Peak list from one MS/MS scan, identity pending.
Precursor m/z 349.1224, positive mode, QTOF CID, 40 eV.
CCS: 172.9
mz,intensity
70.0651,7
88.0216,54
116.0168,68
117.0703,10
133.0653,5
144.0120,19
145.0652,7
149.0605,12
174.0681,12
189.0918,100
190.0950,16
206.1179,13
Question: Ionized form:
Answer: [M+H]+
Question: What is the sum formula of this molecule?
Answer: C17H20N2O4S
Question: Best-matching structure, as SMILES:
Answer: O=C1CSCN1CC(=O)N1CCCC1c1cccc2c1OCCO2
